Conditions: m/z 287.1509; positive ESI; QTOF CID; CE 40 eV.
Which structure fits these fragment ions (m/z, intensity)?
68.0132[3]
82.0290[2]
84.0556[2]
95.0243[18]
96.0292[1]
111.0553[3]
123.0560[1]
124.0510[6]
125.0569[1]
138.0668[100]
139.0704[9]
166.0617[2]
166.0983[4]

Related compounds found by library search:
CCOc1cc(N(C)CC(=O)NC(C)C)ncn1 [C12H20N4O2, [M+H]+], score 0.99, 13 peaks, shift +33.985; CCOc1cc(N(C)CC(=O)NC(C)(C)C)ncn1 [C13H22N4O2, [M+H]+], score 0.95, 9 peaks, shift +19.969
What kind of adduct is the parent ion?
[M+H]+
Assigned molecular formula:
C15H18N4O2
Annotate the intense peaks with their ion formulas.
166.0983 C8H12N3O+, 138.0668 C6H8N3O+, 124.0510 C5H6N3O+, 95.0243 C4H3N2O+
What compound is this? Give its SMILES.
CCOc1cc(N(C)CC(=O)Nc2ccccc2)ncn1
